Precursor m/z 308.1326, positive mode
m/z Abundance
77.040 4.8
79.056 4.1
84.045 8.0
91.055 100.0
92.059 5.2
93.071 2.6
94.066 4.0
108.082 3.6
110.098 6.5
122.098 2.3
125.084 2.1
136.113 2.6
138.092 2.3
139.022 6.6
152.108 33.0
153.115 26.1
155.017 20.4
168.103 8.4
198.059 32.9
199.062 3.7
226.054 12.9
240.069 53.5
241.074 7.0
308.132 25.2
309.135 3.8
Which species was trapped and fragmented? [M+H-CH3OH]+. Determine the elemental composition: C17H25NO4S. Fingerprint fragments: 77.040 = phenyl. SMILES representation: COC1CCCC1C1COCCN1S(=O)(=O)c1ccccc1C. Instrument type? Bruker timsTOF Pro 2. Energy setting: stepped 20/40/60 eV. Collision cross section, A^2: 165.1.
